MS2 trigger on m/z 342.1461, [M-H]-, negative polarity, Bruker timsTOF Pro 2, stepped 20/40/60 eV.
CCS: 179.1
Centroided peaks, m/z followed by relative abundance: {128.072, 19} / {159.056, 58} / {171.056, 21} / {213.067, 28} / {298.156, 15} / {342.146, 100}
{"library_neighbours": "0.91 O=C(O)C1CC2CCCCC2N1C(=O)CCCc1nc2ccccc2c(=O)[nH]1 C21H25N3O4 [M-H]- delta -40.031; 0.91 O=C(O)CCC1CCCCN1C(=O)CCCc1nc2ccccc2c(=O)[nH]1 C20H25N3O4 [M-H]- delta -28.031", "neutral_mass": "343.1532", "candidate_formulas": "C10H23ClFN7O3 (-0.3 ppm), C18H21N3O4 (+0.5 ppm), C11H21N9O2S (-1.5 ppm), C15H22FN3O5 (-2.8 ppm), C15H25N3O4S (-9.3 ppm); 51 CHNOPSFCl formulas within 10 ppm", "formula": "C18H21N3O4", "fragments": "298.156 C17H20N3O2-, 213.067 C12H9N2O2-, 171.056 C10H7N2O-, 159.056 C9H7N2O-, 128.072 C6H10NO2-", "groups": "carboxylic acid; amide; benzene ring; piperidine; pyrimidine", "smiles": "O=C(O)C1CCCN(C(=O)CCCc2nc3ccccc3c(=O)[nH]2)C1", "name": "1-[4-(4-oxo-3,4-dihydroquinazolin-2-yl)butanoyl]piperidine-3-carboxylic acid"}
